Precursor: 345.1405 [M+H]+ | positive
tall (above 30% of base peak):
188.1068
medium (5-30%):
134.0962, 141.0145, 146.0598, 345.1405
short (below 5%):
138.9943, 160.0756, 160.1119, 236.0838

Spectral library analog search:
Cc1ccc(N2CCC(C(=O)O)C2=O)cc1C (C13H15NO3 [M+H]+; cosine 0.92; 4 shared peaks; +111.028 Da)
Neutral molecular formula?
C19H18F2N2O2
Canonical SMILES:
Cc1ccc(N2CCC(NC(=O)c3cc(F)cc(F)c3)C2=O)cc1C
Instrument:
Orbitrap ID-X
Energy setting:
NCE 30
